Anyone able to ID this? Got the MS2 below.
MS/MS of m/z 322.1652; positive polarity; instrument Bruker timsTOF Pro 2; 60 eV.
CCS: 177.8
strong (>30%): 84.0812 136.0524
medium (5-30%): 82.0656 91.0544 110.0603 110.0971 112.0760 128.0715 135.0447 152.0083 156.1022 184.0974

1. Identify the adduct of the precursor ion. [M+H]+
2. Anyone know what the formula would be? C17H23NO5
3. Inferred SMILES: COc1cc(C)ccc1OCCC(=O)N1CCC(C)(C(=O)O)C1
